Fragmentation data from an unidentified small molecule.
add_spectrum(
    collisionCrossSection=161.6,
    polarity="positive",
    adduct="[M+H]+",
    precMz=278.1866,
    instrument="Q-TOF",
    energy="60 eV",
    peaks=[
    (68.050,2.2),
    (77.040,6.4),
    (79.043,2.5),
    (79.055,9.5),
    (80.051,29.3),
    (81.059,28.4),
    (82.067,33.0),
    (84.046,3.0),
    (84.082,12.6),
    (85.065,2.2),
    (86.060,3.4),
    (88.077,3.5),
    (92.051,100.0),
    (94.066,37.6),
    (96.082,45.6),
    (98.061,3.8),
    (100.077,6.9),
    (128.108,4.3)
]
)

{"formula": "C15H23N3O2", "smiles": "COC1CC(CN(C)C(=O)c2ncccc2C)N(C)C1"}
